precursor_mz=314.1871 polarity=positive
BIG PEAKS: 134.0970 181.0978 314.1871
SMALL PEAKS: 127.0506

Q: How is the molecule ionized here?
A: [M+H]+
Q: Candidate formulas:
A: C12H29Cl2N5 (-0.6 ppm), C18H23N3O2 (+2.5 ppm), C17H28ClNO2 (-3.3 ppm), C15H27ClF3N (+4.5 ppm), C14H29ClFNO3 (-6.9 ppm); 25 CHNOPSFCl formulas within 10 ppm
Q: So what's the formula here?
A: C18H23N3O2
Q: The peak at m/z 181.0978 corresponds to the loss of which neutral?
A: C9H11N
Q: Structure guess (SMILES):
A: o1nc(C)cc1C(=O)NCC(C)(C)N1CCc2ccccc2C1
Q: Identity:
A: 3-methyl-N-[2-methyl-2-(1,2,3,4-tetrahydroisoquinolin-2-yl)propyl]-1,2-oxazole-5-carboxamide
Q: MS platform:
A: Bruker timsTOF Pro 2
Q: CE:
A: 20 eV
Q: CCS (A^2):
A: 177.0
